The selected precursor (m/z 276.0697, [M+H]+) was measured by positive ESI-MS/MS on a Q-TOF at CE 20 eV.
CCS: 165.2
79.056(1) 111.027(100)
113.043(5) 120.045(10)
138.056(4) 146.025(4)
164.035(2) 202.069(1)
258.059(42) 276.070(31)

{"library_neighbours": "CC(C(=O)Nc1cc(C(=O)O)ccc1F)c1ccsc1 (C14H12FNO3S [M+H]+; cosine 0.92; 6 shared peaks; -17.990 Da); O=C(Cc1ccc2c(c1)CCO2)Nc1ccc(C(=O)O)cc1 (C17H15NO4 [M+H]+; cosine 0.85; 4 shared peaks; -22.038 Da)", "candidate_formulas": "C7H19ClN3O2PS (0.0 ppm), C9H8F3N5O2 (-2.1 ppm), C14H13NO3S (+2.9 ppm), C10H12F2N3O2P (-4.0 ppm); 33 CHNOPSFCl formulas within 10 ppm", "formula": "C14H13NO3S", "precursor_ion": "C14H14NO3S+", "fragments": "258.059 C14H12NO2S+; 146.025 C8H4NO2+; 138.056 C7H8NO2+; 120.045 C7H6NO+; 113.043 C6H9S+; 111.027 C6H7S+", "rdbe": "9", "groups": "carboxylic acid; amide; benzene ring; thiophene", "smiles": "CC(C(=O)Nc1cccc(C(=O)O)c1)c1ccsc1"}
